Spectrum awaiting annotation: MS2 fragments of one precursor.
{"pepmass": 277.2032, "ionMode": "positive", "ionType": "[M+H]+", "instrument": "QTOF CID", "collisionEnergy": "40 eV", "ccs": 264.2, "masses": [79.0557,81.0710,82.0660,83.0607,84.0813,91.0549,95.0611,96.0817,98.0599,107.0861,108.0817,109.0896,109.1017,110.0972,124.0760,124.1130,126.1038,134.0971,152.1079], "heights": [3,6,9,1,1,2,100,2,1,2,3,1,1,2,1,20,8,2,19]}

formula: C15H24N4O
smiles: CN(Cc1nccn1C)C(=O)C1CCCNC1C1CC1
